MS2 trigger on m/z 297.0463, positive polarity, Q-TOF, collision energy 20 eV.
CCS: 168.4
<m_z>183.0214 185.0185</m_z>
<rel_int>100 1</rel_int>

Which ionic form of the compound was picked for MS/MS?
[M+H]+
State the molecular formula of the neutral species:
C13H13ClN2O2S
SMILES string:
Clc1cc(CNCc2cncs2)cc2c1OCCO2
